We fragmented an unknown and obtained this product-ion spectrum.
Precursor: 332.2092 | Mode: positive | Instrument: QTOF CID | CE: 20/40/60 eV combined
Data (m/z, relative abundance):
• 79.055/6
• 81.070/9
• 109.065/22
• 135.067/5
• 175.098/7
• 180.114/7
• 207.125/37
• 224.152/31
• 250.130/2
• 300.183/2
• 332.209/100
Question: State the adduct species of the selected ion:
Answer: [M+H]+
Question: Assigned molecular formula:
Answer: C17H25N5O2
Question: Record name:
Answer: N-{[(2R,4R)-1-(6-aminopyrimidin-4-yl)-4-methoxypyrrolidin-2-yl]methyl}-2-cyclopentylideneacetamide
Question: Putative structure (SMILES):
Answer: COC1CC(CNC(=O)C=C2CCCC2)N(c2cc(N)ncn2)C1
